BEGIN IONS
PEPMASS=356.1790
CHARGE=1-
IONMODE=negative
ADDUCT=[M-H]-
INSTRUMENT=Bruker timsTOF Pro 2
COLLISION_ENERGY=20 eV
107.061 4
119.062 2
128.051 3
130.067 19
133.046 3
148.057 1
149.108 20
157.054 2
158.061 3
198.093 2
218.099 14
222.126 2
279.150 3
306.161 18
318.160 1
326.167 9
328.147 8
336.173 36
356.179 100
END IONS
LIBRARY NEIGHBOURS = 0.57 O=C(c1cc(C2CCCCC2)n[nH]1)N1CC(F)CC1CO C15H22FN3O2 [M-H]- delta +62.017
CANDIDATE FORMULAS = C11H26F2N7O2P (+2.5 ppm), C20H24FN3O2 (+2.9 ppm), C13H29F2N5S2 (+8.5 ppm); 46 CHNOPSFCl formulas within 10 ppm
FORMULA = C20H24FN3O2
FRAGMENTS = 336.173 C20H22N3O2-; 328.147 C18H19FN3O2-; 326.167 C19H21FN3O-; 306.161 C19H20N3O-; 279.150 C18H19N2O-; 218.099 C13H13FNO-; 149.108 C9H13N2-; 107.061 C6H7N2-
SMILES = c1cccc(C2CC2NC(=O)C2CCOC2c2ccnn2C(C)C)c1F
